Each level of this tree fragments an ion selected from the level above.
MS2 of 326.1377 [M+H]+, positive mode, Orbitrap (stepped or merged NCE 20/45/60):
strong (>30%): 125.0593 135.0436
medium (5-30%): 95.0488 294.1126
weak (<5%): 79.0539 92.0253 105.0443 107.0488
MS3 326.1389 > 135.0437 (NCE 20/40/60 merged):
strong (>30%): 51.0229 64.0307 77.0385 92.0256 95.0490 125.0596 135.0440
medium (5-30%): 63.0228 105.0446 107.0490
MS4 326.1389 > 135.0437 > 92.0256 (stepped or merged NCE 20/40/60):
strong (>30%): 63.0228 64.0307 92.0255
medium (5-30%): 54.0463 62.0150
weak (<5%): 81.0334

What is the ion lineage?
C19H20NO4+ -(C11H13NO2)-> C8H7O2+ -(C2H3O)-> C6H4O+
- Which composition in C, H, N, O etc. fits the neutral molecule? C19H19NO4
- Which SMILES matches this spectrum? COc1cccc(C(=O)NCC(OC)c2cc3ccccc3o2)c1
